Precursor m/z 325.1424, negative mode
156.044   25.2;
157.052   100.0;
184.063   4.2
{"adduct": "[M-H]-", "formula": "C16H18N6O2", "precursor_ion": "C16H17N6O2-", "fragments": "184.063 C9H6N5-; 157.052 C8H5N4-", "rdbe": "11", "smiles": "N#Cc1cccnc1-n1cc(NC(=O)NCCC2(O)CCC2)cn1", "name": "1-[1-(3-cyanopyridin-2-yl)-1H-pyrazol-4-yl]-3-[2-(1-hydroxycyclobutyl)ethyl]urea", "instrument": "Bruker timsTOF Pro 2", "collision_energy": "40 eV", "ccs": "183.4"}
